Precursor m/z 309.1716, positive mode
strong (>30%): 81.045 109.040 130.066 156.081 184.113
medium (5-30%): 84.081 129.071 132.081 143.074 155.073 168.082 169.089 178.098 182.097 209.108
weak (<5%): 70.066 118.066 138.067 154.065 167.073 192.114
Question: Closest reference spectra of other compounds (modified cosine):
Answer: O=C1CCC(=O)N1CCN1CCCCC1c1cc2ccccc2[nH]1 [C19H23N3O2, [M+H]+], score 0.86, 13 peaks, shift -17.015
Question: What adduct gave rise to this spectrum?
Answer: [M+H]+
Question: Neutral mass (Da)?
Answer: 308.1637
Question: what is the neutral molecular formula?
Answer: C18H20N4O
Question: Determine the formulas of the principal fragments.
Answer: 184.113 C13H14N+, 169.089 C12H11N+, 156.081 C11H10N+, 143.074 C10H9N+, 130.066 C9H8N+, 129.071 C10H9+, 109.040 C5H5N2O+, 81.045 C4H5N2+
Question: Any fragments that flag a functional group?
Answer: 84.081 = tetrahydropyridinium (piperidine type)
Question: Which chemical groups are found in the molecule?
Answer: amide; benzene ring; indole; piperidine; imidazole
Question: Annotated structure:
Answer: O=C(Cc1ncc[nH]1)N1CCCCC1c1cc2ccccc2[nH]1
Question: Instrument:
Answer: Bruker timsTOF Pro 2
Question: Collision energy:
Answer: 40 eV
Question: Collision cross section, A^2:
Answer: 169.4
